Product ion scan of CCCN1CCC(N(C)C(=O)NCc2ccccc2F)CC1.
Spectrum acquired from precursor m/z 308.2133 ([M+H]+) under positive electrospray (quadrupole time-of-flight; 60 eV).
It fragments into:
minor (<5%)	72.0820, 83.0308, 111.1052
intermediate (5-30%)	98.0974, 109.0456, 124.1126, 82.0666, 96.0815
dominant (>30%)	126.1289, 84.0819
CCS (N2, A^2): 173.0
